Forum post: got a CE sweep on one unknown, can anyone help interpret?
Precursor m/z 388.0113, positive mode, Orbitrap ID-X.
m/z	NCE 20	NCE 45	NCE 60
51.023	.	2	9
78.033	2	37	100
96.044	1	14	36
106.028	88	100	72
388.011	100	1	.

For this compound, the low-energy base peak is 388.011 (C17H15BrN3OS+) and the high-energy base peak is 78.033 (C5H4N+).
Question: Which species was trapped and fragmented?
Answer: [M+H]+
Question: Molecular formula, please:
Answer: C17H14BrN3OS
Question: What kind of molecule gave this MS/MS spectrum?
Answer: Aryl thioethers
Question: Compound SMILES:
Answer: Cc1nn(C(=O)c2cccnc2)c(C)c1Sc1ccc(Br)cc1
